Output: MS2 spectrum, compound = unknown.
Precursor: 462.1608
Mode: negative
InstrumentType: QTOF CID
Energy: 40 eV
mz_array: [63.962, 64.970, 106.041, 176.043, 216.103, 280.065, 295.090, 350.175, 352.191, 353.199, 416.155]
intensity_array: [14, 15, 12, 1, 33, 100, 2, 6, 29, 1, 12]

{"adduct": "[M+HCOO]-", "fragments": "352.191 C22H26NO3-; 280.065 C13H14NO4S-; 216.103 C13H14NO2-; 64.970 HO2S-; 63.962 O2S-", "formula": "C22H27NO5S", "groups": "amide, methoxy, benzene ring", "smiles": "COc1ccc(CC(NC(=O)CC2CCS(=O)(=O)C2)c2ccc(OC)cc2)cc1"}
